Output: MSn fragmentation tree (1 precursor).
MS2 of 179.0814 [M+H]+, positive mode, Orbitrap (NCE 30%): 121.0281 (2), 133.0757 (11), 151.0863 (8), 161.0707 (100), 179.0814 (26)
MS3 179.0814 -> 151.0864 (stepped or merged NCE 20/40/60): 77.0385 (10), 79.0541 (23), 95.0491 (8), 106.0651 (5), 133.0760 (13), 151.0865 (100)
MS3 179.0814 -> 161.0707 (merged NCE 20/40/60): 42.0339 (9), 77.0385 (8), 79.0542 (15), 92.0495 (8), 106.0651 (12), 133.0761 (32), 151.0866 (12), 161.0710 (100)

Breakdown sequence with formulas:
C9H11N2O2+ -(CO)-> C8H11N2O+
C9H11N2O2+ -(H2O)-> C9H9N2O+
Q: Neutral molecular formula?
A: C9H10N2O2
Q: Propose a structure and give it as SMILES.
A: Nc1ncc2c(c1C(=O)O)CCC2
